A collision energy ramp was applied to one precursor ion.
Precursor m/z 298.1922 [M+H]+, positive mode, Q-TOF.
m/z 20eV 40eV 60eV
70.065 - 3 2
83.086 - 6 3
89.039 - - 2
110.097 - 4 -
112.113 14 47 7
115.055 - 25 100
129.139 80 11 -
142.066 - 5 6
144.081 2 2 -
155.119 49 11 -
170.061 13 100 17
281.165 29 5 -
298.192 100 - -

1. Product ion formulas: 281.165 C18H21N2O+; 170.061 C11H8NO+; 155.119 C8H15N2O+; 129.139 C7H17N2+; 112.113 C7H14N+
2. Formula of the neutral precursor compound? C18H23N3O
3. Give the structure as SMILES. CC1CCN(C(=O)c2ccc(-c3ccccc3)[nH]2)C(CN)C1
